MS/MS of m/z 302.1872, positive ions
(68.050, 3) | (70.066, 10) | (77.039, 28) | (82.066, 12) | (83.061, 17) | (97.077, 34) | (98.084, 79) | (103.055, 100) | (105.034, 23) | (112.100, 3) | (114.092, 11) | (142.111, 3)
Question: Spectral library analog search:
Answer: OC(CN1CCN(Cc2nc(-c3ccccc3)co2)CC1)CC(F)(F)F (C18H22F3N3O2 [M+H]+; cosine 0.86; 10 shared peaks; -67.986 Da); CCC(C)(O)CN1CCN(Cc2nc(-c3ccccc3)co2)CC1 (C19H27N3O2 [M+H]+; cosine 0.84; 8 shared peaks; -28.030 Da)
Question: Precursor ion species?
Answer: [M+H]+
Question: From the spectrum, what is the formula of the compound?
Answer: C17H23N3O2
Question: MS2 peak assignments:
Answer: 142.111 C7H14N2O+, 114.092 C6H12NO+, 98.084 C5H10N2+, 97.077 C5H9N2+, 83.061 C4H7N2+, 82.066 C5H8N+, 77.039 C6H5+, 70.066 C4H8N+
Question: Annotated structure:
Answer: COCCN1CCN(Cc2nc(-c3ccccc3)co2)CC1
Question: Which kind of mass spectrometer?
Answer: Bruker timsTOF Pro 2
Question: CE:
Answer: 60 eV
Question: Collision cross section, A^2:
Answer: 175.7
